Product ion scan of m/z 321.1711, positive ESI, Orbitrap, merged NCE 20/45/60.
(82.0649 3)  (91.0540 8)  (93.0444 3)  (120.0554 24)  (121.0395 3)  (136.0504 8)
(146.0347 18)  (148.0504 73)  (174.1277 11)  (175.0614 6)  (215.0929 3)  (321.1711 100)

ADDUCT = [M+H]+
NEUTRAL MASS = 320.1637
CANDIDATE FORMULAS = C19H20N4O (+0.4 ppm), C11H21F5N4O (+0.8 ppm), C16H29FOS2 (-1.8 ppm), C14H20F4N4 (+4.4 ppm), C17H25N2O2P (-4.8 ppm); 14 CHNOPSFCl formulas within 5 ppm
FORMULA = C19H20N4O
FRAGMENTS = 215.0929 C11H11N4O+, 175.0614 C8H7N4O+, 174.1277 C12H16N+, 148.0504 C7H6N3O+, 146.0347 C7H4N3O+, 120.0554 C6H6N3+, 91.0540 C7H7+, 82.0649 C5H8N+
DIAGNOSTIC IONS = 91.0540 = benzyl/tropylium
SMILES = CC1CN(C(=O)c2cnc3nc[nH]c3c2)CCC1c1ccccc1
